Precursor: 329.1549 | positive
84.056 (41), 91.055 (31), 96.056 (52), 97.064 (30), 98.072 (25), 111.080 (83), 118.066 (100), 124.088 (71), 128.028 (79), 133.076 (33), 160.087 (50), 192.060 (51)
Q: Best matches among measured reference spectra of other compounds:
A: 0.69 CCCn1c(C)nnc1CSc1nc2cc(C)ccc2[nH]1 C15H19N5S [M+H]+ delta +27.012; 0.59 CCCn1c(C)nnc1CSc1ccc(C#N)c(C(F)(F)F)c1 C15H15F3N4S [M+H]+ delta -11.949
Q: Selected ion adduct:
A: [M+H]+
Q: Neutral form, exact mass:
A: 328.1470
Q: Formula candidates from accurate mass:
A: C16H20N6S (+1.9 ppm), C17H22F2O4 (-3.0 ppm), C15H25ClN4S (-3.7 ppm), C10H22F2N6O2S (-5.1 ppm), C13H16N10O (-9.8 ppm); 49 CHNOPSFCl formulas within 10 ppm
Q: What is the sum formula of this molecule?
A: C16H20N6S
Q: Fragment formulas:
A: 192.060 C9H10N3S+, 160.087 C9H10N3+, 128.028 C4H6N3S+, 124.088 C6H10N3+, 111.080 C5H9N3+, 96.056 C4H6N3+, 91.055 C7H7+, 84.056 C3H6N3+
Q: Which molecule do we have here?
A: 3-methyl-5-({[5-(4-methylphenyl)-4H-1,2,4-triazol-3-yl]sulfanyl}methyl)-4-propyl-4H-1,2,4-triazole
Q: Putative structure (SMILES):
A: CCCn1c(C)nnc1CSc1nnc(-c2ccc(C)cc2)[nH]1
Q: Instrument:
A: Bruker timsTOF Pro 2
Q: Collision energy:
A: 60 eV
Q: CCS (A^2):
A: 181.9
